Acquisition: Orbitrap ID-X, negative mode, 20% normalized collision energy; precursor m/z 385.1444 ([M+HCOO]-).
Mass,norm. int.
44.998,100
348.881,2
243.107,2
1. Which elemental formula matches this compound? C14H18F2N6O2
2. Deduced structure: Cc1nc(Cn2cc(C(=O)NCC3CCC(F)(F)CC3)nn2)no1
